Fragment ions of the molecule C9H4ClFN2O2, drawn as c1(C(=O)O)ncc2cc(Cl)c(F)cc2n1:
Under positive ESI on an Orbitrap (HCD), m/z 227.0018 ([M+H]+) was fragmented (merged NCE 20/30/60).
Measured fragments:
peaks <- data.frame(mz = c(133.979, 153.985, 156.001, 156.997, 171.996, 180.996, 181.992, 183.012, 199.007, 227.002),
  intensity = c(36, 60, 49, 22, 36, 279, 285, 441, 1000, 297),
  annotation = c(NA, NA, NA, NA, NA, "C8H3ClFN2+", NA, "C8H5ClFN2+", "C8H5ClFN2O+", "C9H5ClFN2O2+"))
